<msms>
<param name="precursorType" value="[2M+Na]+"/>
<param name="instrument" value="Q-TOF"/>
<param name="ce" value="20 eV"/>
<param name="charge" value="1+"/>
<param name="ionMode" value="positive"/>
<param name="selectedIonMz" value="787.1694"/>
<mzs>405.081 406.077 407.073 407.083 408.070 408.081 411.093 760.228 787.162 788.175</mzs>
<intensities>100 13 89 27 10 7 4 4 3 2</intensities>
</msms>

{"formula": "C17H23BrN2O3"}
